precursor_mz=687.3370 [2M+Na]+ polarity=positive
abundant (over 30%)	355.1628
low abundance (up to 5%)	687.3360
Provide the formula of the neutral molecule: C18H24N2O4
Annotated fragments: 355.1628 C18H24N2NaO4+
Instrument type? Bruker timsTOF Pro 2
CE: 20 eV
Collision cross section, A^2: 264.1
